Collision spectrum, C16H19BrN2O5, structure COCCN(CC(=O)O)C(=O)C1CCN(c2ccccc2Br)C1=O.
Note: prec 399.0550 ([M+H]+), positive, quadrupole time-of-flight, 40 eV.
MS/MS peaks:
strong (>30%): 88.0762 [C4H10NO+] 159.0683 [C10H9NO+] 237.9865 [C10H9BrNO+] 265.9805
medium (5-30%): 102.0561 [C4H8NO2+] 130.0664 [C9H8N+] 134.0822 [C5H12NO3+] 170.0818 [C8H12NO3+] 181.9615 [C7H5BrN+] 187.0640 [C11H9NO2+] 209.9919 [C9H9BrN+] 309.0204
weak (<5%): 187.0716 [C7H11N2O4+] 309.0287 321.0260 [C14H14BrN2O2+]
CCS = 176.9
